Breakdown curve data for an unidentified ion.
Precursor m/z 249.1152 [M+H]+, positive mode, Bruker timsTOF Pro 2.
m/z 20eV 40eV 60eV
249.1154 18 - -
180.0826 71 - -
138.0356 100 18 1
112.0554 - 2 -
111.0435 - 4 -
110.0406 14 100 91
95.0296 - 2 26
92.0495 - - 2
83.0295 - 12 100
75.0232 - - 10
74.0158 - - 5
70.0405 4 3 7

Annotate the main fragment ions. 180.0826 C10H11FNO+, 138.0356 C7H5FNO+, 110.0406 C6H5FN+, 95.0296 C6H4F+, 75.0232 C6H3+. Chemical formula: C12H13FN4O. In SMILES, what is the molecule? CC(CC(=O)Nc1ccc(F)cc1)n1cncn1.
